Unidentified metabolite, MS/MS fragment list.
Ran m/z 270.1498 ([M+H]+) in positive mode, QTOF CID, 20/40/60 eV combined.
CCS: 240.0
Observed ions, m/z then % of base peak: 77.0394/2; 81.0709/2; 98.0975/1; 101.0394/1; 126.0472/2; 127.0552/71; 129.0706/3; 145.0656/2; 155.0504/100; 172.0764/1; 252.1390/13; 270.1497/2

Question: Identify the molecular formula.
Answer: C17H19NO2
Question: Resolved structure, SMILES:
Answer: O=C(NCC1CCCC1O)c1ccc2ccccc2c1
